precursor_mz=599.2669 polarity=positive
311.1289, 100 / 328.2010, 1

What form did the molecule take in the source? [2M+Na]+. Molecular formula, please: C15H17FN4O. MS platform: Bruker timsTOF Pro 2. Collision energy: 20 eV. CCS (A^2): 261.1.
